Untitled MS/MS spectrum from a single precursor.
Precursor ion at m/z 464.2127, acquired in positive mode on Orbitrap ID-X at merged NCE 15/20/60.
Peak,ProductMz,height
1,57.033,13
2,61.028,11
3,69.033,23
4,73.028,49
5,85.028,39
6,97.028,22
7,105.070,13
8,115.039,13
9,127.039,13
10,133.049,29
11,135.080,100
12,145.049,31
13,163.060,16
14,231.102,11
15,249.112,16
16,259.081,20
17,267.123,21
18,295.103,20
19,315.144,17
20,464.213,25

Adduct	[M+NH4]+
Formula	C20H30O11
Smiles	COc1ccc(CCOC2OC(COC3OCC(O)C(O)C3O)C(O)C(O)C2O)cc1
Main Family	Crassulaceae
